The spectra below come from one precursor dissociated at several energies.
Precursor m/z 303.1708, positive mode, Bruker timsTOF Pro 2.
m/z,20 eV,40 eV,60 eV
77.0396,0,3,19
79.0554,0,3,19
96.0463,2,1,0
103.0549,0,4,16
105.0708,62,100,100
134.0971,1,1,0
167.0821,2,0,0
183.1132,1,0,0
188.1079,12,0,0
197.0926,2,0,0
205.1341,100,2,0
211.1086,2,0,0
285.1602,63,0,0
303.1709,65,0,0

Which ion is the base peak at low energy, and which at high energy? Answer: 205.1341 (C12H17N2O+) and 105.0708 (C8H9+), respectively.
Identify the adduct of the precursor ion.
[M+H]+
Product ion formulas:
285.1602 C17H21N2O2+; 205.1341 C12H17N2O+; 188.1079 C12H14NO+; 105.0708 C8H9+; 103.0549 C8H7+; 79.0554 C6H7+; 77.0396 C6H5+
Which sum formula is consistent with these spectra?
C17H22N2O3
What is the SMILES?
Cc1ccc(CN2CCC(NC(=O)C3CCOC3)C2=O)cc1
